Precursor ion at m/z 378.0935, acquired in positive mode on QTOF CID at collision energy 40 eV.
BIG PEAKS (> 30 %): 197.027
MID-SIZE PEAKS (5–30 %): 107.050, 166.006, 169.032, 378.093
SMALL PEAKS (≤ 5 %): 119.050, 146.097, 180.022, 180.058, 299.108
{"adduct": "[M+H]+", "neutral_mass": "377.0852", "formula": "C19H20ClNO3S", "fragments": "197.027 C9H9O3S+, 180.022 C9H7ClNO+, 169.032 C8H9O2S+, 166.006 C8H5ClNO+", "rdbe": "10", "smiles": "C1CCN(C(=O)c2cc(S(C)(=O)=O)ccc2C)c2ccc(Cl)cc2C1"}
